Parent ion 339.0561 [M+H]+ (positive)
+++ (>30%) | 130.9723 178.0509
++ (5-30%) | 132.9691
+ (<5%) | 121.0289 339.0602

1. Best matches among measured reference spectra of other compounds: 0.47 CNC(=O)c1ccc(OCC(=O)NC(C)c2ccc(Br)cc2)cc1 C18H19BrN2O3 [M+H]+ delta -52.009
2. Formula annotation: C15H15ClN2O3S
3. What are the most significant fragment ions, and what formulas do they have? 178.0509 C9H8NO3+; 130.9723 C5H4ClS+; 121.0289 C7H5O2+
4. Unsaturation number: 9
5. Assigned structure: CN(Cc1ccc(Cl)s1)C(=O)c1ccc(OCC(N)=O)cc1
6. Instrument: Bruker timsTOF Pro 2
7. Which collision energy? 20 eV
8. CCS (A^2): 180.4
